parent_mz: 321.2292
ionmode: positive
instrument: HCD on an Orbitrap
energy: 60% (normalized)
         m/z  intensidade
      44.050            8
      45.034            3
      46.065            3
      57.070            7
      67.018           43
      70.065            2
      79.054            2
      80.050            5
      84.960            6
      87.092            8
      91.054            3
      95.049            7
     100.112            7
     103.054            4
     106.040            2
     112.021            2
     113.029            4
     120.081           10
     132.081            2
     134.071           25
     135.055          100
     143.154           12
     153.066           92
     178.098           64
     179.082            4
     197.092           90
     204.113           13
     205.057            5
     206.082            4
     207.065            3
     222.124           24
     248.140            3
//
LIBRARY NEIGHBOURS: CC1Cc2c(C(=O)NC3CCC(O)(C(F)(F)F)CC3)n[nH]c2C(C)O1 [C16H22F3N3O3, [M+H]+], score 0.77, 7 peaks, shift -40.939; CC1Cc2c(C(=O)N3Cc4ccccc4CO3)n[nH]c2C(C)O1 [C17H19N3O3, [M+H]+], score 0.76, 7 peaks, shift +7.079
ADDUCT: [M+H]+
FORMULA: C17H28N4O2
FRAGMENTS: 178.098 C9H12N3O+, 153.066 C7H9N2O2+, 135.055 C7H7N2O+, 134.071 C7H8N3+, 67.018 C4H3O+
DIAGNOSTIC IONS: 57.070 = butyl cation
RDBE: 6
SMILES: c12[nH]nc(C(=O)N3CCN(CC(C)C)CC3)c1CC(C)OC2C
